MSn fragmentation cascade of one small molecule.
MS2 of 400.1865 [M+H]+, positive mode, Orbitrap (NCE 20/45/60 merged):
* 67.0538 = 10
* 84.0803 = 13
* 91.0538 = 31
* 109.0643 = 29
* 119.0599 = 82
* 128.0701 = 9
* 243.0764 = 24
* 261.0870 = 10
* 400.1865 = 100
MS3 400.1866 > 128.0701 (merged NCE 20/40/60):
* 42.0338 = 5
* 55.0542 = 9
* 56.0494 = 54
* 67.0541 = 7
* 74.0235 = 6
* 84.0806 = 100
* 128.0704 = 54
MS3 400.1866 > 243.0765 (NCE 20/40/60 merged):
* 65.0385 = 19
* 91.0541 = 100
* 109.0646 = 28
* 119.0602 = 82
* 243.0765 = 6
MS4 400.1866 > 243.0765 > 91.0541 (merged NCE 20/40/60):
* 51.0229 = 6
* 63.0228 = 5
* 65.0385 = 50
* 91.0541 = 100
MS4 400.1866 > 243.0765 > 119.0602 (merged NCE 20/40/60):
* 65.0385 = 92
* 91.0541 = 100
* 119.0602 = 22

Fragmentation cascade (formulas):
C21H26N3O5+ -(C15H16N2O3)-> C6H10NO2+
C21H26N3O5+ -(C8H15NO2)-> C13H11N2O3+ -(C6H4N2O3)-> C7H7+
Question: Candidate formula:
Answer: C21H25N3O5
Question: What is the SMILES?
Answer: c1(C)ccc(-n2nc(C(=O)N3CCC(C(=O)OCC)CC3)c(OC)cc2=O)cc1
